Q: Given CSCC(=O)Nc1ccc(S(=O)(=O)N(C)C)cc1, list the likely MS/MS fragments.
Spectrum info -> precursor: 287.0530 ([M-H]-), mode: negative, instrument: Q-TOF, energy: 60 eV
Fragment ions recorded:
91.043; 1000 / 107.038; 507 / 118.031; 56 / 131.037; 29 / 155.005; 105
CCS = 166.8
